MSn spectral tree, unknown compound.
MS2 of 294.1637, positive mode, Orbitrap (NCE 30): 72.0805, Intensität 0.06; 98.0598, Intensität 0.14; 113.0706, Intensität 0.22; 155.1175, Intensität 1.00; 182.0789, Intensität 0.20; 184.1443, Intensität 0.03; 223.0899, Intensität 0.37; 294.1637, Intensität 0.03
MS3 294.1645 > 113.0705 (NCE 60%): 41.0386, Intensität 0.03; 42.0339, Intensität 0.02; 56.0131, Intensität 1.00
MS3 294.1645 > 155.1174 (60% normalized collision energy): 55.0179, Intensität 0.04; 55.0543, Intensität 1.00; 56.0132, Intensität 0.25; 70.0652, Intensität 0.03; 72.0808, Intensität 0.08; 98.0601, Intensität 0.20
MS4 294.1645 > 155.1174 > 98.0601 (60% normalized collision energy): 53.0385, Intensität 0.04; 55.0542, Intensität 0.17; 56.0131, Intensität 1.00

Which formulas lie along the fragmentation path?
C15H24N3OS+ -(C10H15NS)-> C5H9N2O+
C15H24N3OS+ -(C7H9NS)-> C8H15N2O+ -(C3H7N)-> C5H8NO+
Precursor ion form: [M+H]+. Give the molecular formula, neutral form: C15H23N3OS. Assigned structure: c12sccc1CN(C(C)CNC(=O)N1CCCC1)CC2.
